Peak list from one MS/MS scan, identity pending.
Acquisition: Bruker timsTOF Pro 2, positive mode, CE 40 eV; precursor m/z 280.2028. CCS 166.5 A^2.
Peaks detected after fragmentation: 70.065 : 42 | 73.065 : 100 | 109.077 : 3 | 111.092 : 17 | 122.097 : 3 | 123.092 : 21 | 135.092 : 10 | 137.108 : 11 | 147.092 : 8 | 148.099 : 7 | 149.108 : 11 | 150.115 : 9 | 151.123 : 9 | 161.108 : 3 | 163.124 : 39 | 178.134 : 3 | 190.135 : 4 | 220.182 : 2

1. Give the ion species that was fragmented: [M+H]+
2. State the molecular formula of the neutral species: C15H25N3O2
3. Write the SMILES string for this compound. COC(C)(C)C(=O)N1CCCC1c1c(C)nn(C)c1C
